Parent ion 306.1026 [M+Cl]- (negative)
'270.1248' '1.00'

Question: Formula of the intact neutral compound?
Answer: C15H17N3O2
Question: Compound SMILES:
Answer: CC1(CNC(=O)c2cnc(-c3ccccc3)[nH]2)COC1
Question: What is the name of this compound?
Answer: N-[(3-methyloxetan-3-yl)methyl]-2-phenyl-1H-imidazole-4-carboxamide
Question: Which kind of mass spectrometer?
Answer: Orbitrap ID-X
Question: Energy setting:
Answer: 15% (normalized)
